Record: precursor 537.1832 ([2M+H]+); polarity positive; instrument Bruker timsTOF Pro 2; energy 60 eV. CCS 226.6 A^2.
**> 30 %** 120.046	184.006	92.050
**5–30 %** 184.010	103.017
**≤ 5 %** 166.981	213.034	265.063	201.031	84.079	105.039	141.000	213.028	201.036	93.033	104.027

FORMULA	C12H16N2O3S
SMILES	CC1CC1CNS(=O)(=O)c1cccc(C(N)=O)c1
